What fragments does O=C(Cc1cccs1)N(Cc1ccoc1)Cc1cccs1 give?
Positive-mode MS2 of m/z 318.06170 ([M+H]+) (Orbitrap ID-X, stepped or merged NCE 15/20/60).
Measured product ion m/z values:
#m/z,rel. int.
53.03829,3
81.03313,30
97.01030,100
110.05981,30
125.00529,3
126.03700,6
138.03702,7
166.03209,14
177.03686,11
234.05839,14
318.06202,7
